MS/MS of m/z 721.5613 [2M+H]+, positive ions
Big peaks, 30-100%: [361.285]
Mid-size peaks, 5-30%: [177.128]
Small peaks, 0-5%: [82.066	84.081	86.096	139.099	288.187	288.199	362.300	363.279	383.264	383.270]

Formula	C22H36N2O2
Fragments	361.285 C22H37N2O2+, 177.128 C12H17O+
Smiles	CCN(CC)C1CCN(C(=O)C(C)Oc2cccc(C(C)(C)C)c2)CC1
Instrument	Bruker timsTOF Pro 2
Collision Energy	20/40/60 eV combined
Ccs	283.3
